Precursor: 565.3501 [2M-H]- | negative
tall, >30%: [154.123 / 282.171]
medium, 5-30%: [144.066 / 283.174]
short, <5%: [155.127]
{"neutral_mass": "283.1784", "formula": "C15H25NO4", "rdbe": "4", "groups": "carboxylic acid, amide, alcohol, piperidine", "smiles": "OC1(C(=O)O)CCN(C(=O)CC2CCCCCC2)CC1", "instrument": "Bruker timsTOF Pro 2", "collision_energy": "60 eV", "ccs": "248.6"}
